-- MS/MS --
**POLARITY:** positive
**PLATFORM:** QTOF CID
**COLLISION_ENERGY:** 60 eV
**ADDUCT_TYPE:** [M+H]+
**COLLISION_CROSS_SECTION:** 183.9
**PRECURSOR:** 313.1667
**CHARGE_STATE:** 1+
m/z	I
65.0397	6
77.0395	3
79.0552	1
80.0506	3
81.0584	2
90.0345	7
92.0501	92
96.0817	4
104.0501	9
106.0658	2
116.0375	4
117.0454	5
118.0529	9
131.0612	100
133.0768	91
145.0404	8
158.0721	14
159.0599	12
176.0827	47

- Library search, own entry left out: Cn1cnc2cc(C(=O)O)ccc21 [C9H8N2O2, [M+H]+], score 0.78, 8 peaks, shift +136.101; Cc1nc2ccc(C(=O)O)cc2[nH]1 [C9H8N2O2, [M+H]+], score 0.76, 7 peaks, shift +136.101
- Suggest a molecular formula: C17H20N4O2
- Any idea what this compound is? N-[2-(3,5-dimethyl-1,2-oxazol-4-yl)propan-2-yl]-1-methyl-1H-1,3-benzodiazole-5-carboxamide
- Structure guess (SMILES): Cc1noc(C)c1C(C)(C)NC(=O)c1ccc2c(c1)ncn2C
